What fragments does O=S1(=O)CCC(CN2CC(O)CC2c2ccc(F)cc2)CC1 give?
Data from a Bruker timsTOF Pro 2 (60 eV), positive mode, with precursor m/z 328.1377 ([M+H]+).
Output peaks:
77.0390 ... 11% = C6H5+
79.0545 ... 57% = C6H7+
81.0703 ... 100% = C6H9+
109.0451 ... 17% = C7H6F+
127.0554 ... 9%
135.0608 ... 2% = C9H8F+
145.0452 ... 2% = C10H6F+
146.0534 ... 16% = C10H7F+
162.0717 ... 18% = C10H9FN+
163.0793 ... 7%
CCS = 176.4
